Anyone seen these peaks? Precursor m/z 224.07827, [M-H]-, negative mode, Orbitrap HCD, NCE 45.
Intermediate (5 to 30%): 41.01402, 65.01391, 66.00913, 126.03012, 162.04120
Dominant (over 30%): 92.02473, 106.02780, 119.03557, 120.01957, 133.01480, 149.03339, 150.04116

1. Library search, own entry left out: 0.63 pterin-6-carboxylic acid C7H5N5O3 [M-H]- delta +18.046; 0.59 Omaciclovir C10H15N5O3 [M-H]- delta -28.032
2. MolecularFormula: C8H11N5O3
3. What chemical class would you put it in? Organoheterocyclic compounds > Imidazopyrimidines > Purines and purine derivatives
4. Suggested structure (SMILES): Nc1nc(=O)c2ncn(COCCO)c2[nH]1
5. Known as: acyclovir
6. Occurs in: Epicoccum nigrum
